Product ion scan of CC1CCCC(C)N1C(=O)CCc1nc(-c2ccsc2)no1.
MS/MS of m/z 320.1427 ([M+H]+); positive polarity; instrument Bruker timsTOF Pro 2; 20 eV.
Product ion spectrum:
large: [196.1339 320.1431]
medium: [207.0228 179.0281 114.1280 100.0394]
small: [97.1015]
CCS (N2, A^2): 178.1
